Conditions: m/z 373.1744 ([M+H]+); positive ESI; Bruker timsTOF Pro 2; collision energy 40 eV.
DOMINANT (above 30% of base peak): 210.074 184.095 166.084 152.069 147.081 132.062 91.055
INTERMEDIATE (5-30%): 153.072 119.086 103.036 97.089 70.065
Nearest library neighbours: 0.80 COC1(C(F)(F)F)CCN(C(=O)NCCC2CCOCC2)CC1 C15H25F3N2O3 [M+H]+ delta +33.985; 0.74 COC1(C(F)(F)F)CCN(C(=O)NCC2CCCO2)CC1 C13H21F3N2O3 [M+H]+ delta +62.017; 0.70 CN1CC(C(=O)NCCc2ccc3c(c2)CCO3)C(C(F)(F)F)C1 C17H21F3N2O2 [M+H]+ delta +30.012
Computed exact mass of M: 372.1661
Candidate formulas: C16H28F3O4P (-1.6 ppm), C18H23F3N2O3 (+2.8 ppm), C12H24F3N6O2P (+5.6 ppm), C17H31Cl2FO3 (+9.9 ppm); 80 CHNOPSFCl formulas within 10 ppm
So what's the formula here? C18H23F3N2O3
Annotated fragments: 210.074 C8H11F3NO2+; 184.095 C7H13F3NO+; 166.084 C7H11F3N+; 152.069 C6H9F3N+; 132.062 C6H8F2N+; 119.086 C9H11+; 97.089 C6H11N+; 91.055 C7H7+
Connectivity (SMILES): COC1(C(F)(F)F)CCN(C(=O)NC(C)C2COc3ccccc32)CC1
